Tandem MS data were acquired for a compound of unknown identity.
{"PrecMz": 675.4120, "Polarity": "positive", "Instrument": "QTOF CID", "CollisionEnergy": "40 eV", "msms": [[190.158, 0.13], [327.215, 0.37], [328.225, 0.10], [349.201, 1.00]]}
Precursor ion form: [2M+Na]+. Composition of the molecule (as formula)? C19H26N4O. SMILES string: Cc1cnn(C)c1NC(=O)N1CCC(C)(C)C(c2ccccc2)C1. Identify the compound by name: N-(1,4-dimethyl-1H-pyrazol-5-yl)-4,4-dimethyl-3-phenylpiperidine-1-carboxamide.
